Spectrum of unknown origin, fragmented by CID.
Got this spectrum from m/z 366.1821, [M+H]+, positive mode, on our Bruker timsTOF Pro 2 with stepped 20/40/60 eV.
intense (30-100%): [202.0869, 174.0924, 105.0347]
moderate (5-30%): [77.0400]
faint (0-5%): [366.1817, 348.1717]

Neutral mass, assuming [M+H]+: 366.1821 - 1.0073 = 365.1748 Da.
Formula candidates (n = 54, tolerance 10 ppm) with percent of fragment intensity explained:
C14H23N9OS +0.5 ppm, 100%
C18H24FN3O4 -0.7 ppm, 100%
C19H28NO4P -2.1 ppm, 100%
C21H23N3O3 +2.4 ppm, 100%
C20H28ClNO3 -2.6 ppm, 100%
Equal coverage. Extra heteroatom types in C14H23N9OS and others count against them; C21H23N3O3 stands (+2.4 ppm, RDBE 12).
Can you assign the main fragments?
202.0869 C12H12NO2+, loss of C9H12N2O
174.0924 C11H12NO+, loss of C10H12N2O2
105.0347 C7H5O+, loss of C14H19N3O2; benzoyl
77.0400 C6H5+, loss of C15H19N3O3; phenyl
Fragment-to-structure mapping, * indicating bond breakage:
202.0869 *C(=O)C1CCCN1C(=O)c1ccccc1
174.0924 *C1CCCN1C(=O)c1ccccc1
Correct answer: c1ccccc1C(=O)NCCNC(=O)C1CCCN1C(=O)c1ccccc1 with formula C21H23N3O3
